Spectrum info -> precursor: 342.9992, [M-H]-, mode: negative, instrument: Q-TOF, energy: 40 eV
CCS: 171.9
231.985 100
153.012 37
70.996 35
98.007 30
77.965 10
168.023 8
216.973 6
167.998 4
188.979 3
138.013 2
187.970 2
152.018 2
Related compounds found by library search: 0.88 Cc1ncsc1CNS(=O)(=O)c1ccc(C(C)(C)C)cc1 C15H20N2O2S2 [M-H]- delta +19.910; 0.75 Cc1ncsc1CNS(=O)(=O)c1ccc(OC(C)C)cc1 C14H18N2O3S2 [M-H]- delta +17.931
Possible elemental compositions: C13H13ClN2O3S2 (+2.5 ppm), C16H6F6S (-8.6 ppm), C11H12ClF3N2OS2 (+9.6 ppm); 143 CHNOPSFCl formulas within 10 ppm
Which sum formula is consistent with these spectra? C13H13ClN2O3S2
SMILES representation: n1csc(CNS(=O)(=O)c2cc(Cl)cc3c2OCC3)c1C
